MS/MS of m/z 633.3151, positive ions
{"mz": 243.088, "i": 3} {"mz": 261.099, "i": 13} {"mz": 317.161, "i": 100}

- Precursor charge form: [2M+H]+
- Predicted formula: C16H20N4O3
- Precursor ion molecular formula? C32H41N8O6+
- Identify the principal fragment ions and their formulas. 317.161 C16H21N4O3+, 261.099 C12H13N4O3+
- Structure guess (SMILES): Cc1cc(C)c(C(=O)O)cc1NC(=O)c1ncn(C(C)(C)C)n1
- Instrument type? Bruker timsTOF Pro 2
- CE: 20 eV
- Collision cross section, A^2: 267.6
